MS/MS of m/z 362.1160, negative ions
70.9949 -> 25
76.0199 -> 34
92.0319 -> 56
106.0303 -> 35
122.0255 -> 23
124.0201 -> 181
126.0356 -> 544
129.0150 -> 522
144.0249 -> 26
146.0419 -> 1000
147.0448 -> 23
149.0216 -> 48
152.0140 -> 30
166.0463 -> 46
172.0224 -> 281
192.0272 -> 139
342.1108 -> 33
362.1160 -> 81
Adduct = [M-H]-
Neutral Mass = 363.1228
Formula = C15H20F3N3O2S
Precursor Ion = C15H19F3N3O2S-
Fragments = 149.0216 C6H4F3O-, 146.0419 C6H6F2NO-, 126.0356 C6H5FNO-, 124.0201 C6H3FNO-, 92.0319 C3H4F2N-
Smiles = CN(C)C(CNC(=O)C1CCC(C(F)(F)F)NC1=O)c1ccsc1
Name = N-[2-(dimethylamino)-2-(thiophen-3-yl)ethyl]-2-oxo-6-(trifluoromethyl)piperidine-3-carboxamide
Instrument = Bruker timsTOF Pro 2
Collision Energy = 40 eV
Ccs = 183.8
